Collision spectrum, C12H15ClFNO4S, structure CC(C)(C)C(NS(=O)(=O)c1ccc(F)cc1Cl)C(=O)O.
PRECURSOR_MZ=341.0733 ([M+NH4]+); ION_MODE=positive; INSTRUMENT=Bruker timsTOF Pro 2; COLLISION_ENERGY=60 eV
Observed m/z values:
128.9902; 100 C6H3ClF+ | 144.9856; 33 | 156.9957; 25 C6H5O3S+ | 116.9917; 14 | 108.9855; 12 | 132.9867; 6 | 84.0793; 6 C5H10N+ | 176.9570; 5 C6H3ClFOS+ | 94.0174; 5 | 144.9510; 4 C5H2ClOS+ | 74.0135; 3 C6H2+
Collision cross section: 173.7
